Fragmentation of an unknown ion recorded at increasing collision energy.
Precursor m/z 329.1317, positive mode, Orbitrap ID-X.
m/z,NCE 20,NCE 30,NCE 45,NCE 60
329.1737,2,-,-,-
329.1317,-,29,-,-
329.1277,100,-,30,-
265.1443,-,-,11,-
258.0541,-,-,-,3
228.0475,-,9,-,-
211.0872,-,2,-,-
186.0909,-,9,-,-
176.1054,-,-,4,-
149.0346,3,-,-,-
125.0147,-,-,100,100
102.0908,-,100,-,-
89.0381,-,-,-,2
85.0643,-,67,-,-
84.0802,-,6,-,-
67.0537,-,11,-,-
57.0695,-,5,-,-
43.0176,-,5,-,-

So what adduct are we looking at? [M+H]+. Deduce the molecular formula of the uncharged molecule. C18H20N2O2S. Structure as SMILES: S=C(NCC1CCCO1)Nc1ccc(Oc2ccccc2)cc1.
